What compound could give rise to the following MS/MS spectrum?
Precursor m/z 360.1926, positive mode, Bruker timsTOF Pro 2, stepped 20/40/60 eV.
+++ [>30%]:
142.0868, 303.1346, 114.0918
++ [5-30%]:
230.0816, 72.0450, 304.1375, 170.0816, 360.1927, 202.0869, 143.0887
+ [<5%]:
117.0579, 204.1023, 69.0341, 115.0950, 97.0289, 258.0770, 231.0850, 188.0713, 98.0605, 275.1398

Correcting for [M+H]+, the parent compound comes out at 360.1926 - 1.0073 = 359.1853 Da.
10 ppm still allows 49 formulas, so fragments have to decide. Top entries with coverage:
C10H27FN7O4P +2.0 ppm, 88%
C19H25N3O4 +2.3 ppm, 92%
C15H29F3NO3P +4.5 ppm, 76%
C14H26ClN7O2 +4.7 ppm, 84%
C13H26N7O3P +5.1 ppm, 82%
C19H25N3O4 is favoured by the fragmentation data (+2.3 ppm; RDBE 9).
Proposed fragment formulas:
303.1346 C16H19N2O4+, loss of C3H7N
230.0816 C13H12NO3+, loss of C6H14N2O
142.0868 C7H12NO2+, loss of C12H14N2O2
114.0918 C6H12NO+, loss of C13H14N2O3
72.0450 C3H6NO+, loss of C16H20N2O3
These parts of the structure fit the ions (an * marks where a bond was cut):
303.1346 *C(=O)c1ccc(C)c(NC(=O)C2CCC(C(=O)N(C)C)O2)c1
142.0868 *C1CCC(C(=O)N(C)C)O1
114.0918 *CCC(*)C(=O)N(C)C
72.0450 *C(=O)N(C)C
Matched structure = rac-(2R,5S)-N5-[5-(cyclopropylcarbamoyl)-2-methylphenyl]-N2,N2-dimethyloxolane-2,5-dicarboxamide, C19H25N3O4, Cc1ccc(C(=O)NC2CC2)cc1NC(=O)C1CCC(C(=O)N(C)C)O1
